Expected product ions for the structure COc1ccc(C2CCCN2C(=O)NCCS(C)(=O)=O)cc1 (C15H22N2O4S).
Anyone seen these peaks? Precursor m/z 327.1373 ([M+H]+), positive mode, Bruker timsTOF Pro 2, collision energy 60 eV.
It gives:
# big peaks
70.065 [C4H8N+],91.055 [C7H7+],121.066 [C8H9O+],131.050 [C9H7O+],146.073 [C10H10O+]
# mid-size peaks
77.039 [C6H5+],78.985 [CH3O2S+],103.055 [C8H7+],105.070 [C8H9+],107.050 [C7H7O+],116.062 [C9H8+],128.062 [C10H8+],129.070 [C10H9+],130.077 [C10H10+],145.065 [C10H9O+],161.096 [C11H13O+]
